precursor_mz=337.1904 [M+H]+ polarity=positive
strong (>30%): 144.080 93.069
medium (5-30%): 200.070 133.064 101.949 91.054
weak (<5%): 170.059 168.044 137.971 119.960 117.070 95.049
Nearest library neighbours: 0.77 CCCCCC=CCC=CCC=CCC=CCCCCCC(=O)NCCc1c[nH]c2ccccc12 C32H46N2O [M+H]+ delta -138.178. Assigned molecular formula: C21H24N2O2. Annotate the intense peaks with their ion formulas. 200.070 C12H10NO2+; 144.080 C10H10N+; 93.069 C7H9+. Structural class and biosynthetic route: Alkaloids; Tryptophan alkaloids; Iboga type. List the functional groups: ester; methoxy; tertiary amine; benzene ring; indole; piperidine. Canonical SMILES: CCC1=CC2CN3CCc4c([nH]c5ccccc45)C(C(=O)OC)(C2)C13. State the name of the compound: Catharanthine. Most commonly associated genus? Catharanthus. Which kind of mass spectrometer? Orbitrap ID-X. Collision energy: NCE 60.
